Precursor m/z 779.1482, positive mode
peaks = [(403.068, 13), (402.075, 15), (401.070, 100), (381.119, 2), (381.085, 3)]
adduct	[2M+Na]+
formula	C18H19ClN2O3S
instrument	Bruker timsTOF Pro 2
collision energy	20 eV
ccs	256.8
